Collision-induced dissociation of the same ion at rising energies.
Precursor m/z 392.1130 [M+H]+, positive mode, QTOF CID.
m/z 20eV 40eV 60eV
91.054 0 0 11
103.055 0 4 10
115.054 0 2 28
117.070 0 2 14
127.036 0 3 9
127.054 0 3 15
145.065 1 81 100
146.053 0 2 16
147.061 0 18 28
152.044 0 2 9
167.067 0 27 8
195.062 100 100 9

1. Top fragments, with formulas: 195.062 C11H9F2O+, 167.067 C10H9F2+, 147.061 C10H8F+, 146.053 C10H7F+, 127.054 C10H7+, 117.070 C9H9+, 115.054 C9H7+, 103.055 C8H7+
2. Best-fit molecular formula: C20H19F2NO3S
3. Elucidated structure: CN(C(=O)c1ccc(C2(C)CC2(F)F)cc1)C1CS(=O)(=O)c2ccccc21
